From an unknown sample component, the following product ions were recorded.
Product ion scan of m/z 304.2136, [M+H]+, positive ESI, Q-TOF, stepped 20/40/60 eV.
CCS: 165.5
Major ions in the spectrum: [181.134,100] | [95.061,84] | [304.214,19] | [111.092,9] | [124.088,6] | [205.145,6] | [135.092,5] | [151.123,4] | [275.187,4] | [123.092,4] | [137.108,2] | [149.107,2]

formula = C16H25N5O
rdbe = 7
groups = secondary amine, pyrazole
smiles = Cc1nn(C)c(C)c1C1OCCC1CNCc1cnn(C)c1
